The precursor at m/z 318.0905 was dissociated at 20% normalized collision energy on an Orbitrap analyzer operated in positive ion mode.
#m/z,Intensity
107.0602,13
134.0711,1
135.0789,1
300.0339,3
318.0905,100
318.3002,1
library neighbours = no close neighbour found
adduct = [M+H]+
formula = C15H15N3O3S
groups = ketone, sulfonamide, benzene ring, pyrimidine
smiles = CC(=O)c1ccc(S(=O)(=O)N2CCc3ncncc3C2)cc1
